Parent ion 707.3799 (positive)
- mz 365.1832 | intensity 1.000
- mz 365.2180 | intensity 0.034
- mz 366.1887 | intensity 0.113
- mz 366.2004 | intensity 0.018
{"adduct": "[2M+Na]+", "formula": "C20H26N2O3", "fragments": "365.1832 C20H26N2NaO3+", "instrument": "Bruker timsTOF Pro 2", "collision_energy": "40 eV", "ccs": "266.4"}
